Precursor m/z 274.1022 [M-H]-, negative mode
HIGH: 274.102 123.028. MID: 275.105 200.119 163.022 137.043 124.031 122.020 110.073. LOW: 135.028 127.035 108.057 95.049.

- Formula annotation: C14H17N3OS
- Can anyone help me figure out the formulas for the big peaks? 137.043 C8H9S-, 123.028 C7H7S-, 122.020 C7H6S-
- Structural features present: amide, thioether, benzene ring, pyrazole
- Give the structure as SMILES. Cc1ccccc1SCC(=O)Nc1cc(C)nn1C
- Which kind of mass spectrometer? Bruker timsTOF Pro 2
- CE: 20/40/60 eV combined
- Collision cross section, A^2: 169.3
